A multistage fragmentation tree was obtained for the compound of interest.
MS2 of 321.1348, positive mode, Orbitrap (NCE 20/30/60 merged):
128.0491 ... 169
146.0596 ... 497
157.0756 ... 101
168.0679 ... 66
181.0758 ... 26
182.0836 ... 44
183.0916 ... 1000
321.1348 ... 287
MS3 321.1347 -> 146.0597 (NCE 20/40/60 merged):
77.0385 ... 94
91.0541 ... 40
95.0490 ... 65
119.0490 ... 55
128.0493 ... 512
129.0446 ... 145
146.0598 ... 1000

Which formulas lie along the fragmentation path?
C18H17N4O2+ -(C9H9N3O)-> C9H8NO+
{"adduct": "[M+H]+", "formula": "C18H16N4O2", "smiles": "NC(=O)c1cc(OC2CN(c3ccc4ccccc4n3)C2)ccn1"}
